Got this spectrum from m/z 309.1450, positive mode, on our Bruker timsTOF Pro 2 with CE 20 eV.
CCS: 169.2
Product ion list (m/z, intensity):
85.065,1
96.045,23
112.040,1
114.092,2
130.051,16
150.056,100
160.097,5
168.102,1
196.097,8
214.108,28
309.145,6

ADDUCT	[M+H]+
NEUTRAL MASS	308.1372
PRECURSOR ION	C15H21N2O5+
FRAGMENTS	214.108 C10H16NO4+; 196.097 C10H14NO3+; 160.097 C7H14NO3+; 150.056 C8H8NO2+; 130.051 C5H8NO3+; 96.045 C5H6NO+
FORMULA	C15H20N2O5
RDBE	7
GROUPS	carboxylic acid; amide; pyridine
SMILES	O=C(O)CN(C(=O)CCn1ccccc1=O)C1CCOCC1
NAME	2-[N-(oxan-4-yl)-3-(2-oxo-1,2-dihydropyridin-1-yl)propanamido]acetic acid
